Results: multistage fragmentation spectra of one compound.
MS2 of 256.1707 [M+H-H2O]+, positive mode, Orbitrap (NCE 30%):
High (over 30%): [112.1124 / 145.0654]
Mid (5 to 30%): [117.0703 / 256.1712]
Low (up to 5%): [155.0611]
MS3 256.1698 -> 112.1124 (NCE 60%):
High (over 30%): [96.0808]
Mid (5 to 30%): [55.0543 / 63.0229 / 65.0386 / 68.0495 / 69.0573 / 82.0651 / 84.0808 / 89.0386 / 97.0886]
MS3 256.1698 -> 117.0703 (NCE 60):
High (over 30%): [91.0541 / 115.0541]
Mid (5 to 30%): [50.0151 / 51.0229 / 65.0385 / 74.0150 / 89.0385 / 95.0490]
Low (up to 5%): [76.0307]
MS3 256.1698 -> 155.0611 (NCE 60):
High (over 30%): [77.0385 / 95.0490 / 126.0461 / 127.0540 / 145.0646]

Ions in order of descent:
C17H22NO+ -(C10H8O)-> C7H14N+
C17H22NO+ -(C8H13NO)-> C9H9+
- What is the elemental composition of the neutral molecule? C17H23NO2
- Best-matching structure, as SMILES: CC(C)(O)C1CCCN1C(=O)C1CC1c1ccccc1
